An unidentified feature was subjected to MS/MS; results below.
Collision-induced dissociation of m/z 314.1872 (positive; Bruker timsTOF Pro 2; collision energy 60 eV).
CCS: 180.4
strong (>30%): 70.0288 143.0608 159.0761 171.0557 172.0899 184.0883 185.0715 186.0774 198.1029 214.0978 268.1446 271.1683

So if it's [M+H]+, the molecule itself is 314.1872 - 1.0073 = 313.1799 Da.
26 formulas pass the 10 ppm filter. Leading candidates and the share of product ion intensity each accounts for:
C16H28NO3P -2.4 ppm, 90%
C18H23N3O2 +2.9 ppm, 95%
C17H28ClNO2 -3.0 ppm, 90%
C16H28NO3P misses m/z 186.0774; C18H23N3O2 gets it as C11H10N2O+.
The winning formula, C18H23N3O2, shows a +2.9 ppm deviation and RDBE 9.
Given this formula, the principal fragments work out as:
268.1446 C16H18N3O+, loss of C2H6O
214.0978 C12H12N3O+, loss of C6H12O
198.1029 C12H12N3+, loss of C6H12O2
186.0774 C11H10N2O+, loss of C7H14NO
185.0715 C11H9N2O+, loss of C7H15NO
184.0883 C11H10N3+, loss of C7H14O2
171.0557 C10H7N2O+, loss of C8H17NO
143.0608 C9H7N2+, loss of C9H17NO2
Confirmed: O(C)c1ccc(-c2nccc(N3CCC(C)(CO)CC3)n2)cc1 (C18H23N3O2).
